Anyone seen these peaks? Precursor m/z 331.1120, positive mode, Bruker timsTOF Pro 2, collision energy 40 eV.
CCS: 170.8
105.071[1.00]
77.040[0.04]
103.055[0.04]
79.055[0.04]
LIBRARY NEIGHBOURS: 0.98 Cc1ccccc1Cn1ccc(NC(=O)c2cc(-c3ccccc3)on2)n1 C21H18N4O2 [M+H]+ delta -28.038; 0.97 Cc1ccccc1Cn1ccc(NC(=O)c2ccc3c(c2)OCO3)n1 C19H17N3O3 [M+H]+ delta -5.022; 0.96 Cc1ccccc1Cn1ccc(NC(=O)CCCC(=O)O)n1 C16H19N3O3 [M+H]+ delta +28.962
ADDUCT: [M+H]+
CANDIDATE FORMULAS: C12H21F2O6P (+1.0 ppm), C14H25ClF2S2 (-2.1 ppm), C17H18N2O3S (+2.8 ppm), C17H21ClF2S (+8.1 ppm); 74 CHNOPSFCl formulas within 10 ppm
FORMULA: C17H18N2O3S
SMILES: Cc1ccccc1CN(C)S(=O)(=O)Cc1noc2ccccc12
